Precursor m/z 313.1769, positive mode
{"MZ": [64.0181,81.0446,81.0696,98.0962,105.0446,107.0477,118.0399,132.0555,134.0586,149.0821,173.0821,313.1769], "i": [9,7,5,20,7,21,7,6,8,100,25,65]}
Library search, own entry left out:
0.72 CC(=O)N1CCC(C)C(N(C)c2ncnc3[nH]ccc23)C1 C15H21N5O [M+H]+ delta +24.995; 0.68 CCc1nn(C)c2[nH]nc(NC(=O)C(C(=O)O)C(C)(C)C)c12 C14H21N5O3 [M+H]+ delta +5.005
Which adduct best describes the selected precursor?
[M+H]+
Which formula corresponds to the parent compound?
C16H20N6O
Which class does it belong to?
N-acylpiperidines
Best-matching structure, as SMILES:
c1nc(N(C)C2CN(C(=O)CC#N)CCC2C)c2cc[nH]c2n1
Name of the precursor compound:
Tofacitinib
Instrument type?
Orbitrap ID-X, MSn scans merged into one pseudo-MS2
Energy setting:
NCE 20/40/45/60 merged
